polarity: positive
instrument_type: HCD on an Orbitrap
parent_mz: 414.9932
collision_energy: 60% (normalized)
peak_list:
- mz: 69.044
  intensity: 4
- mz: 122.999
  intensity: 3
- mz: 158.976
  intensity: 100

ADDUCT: [M+H]+
NEUTRAL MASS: 413.9860
FORMULA: C18H14Cl4N2O
FRAGMENTS: 158.976 C7H5Cl2+; 122.999 C7H4Cl+; 69.044 C3H5N2+
CLASS: Benzylethers
GROUPS: benzene ring; imidazole; aryl chloride
SMILES: Clc1ccc(COC(Cn2ccnc2)c2ccc(Cl)cc2Cl)c(Cl)c1
NAME: Miconazole
